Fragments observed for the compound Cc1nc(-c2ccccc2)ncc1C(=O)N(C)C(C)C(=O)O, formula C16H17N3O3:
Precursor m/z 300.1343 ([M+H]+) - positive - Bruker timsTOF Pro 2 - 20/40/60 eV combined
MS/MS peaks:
m/e = 94.0294, 104.0501, 115.0547, 142.0656, 169.0766, 197.0718, 199.0872, 215.0823, 300.1346
Intensity = 20, 5, 5, 7, 6, 53, 5, 6, 100
ann = C5H4NO+, -, -, -, C11H9N2+, C12H9N2O+, C12H11N2O+, -, C16H18N3O3+
